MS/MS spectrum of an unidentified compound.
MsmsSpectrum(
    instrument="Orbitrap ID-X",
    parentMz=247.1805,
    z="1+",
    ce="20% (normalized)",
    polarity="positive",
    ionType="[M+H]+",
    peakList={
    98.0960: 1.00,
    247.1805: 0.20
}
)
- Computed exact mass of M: 246.1732
- Write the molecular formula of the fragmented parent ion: C15H23N2O+
- Which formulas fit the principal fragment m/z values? 98.0960 C6H12N+
- Which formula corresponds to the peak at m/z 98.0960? C6H12N+
- How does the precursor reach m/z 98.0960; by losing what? C9H11NO
- Give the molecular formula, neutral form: C15H22N2O
- What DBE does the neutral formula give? 6
- What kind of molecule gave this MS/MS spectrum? Piperidines / Piperidinecarboxylic acids and derivatives
- Moieties: amide, tertiary amine, benzene ring, piperidine
- Tentative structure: Cc1cccc(C)c1NC(=O)C1CCCCN1C
- Can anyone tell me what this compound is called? mepivacaine
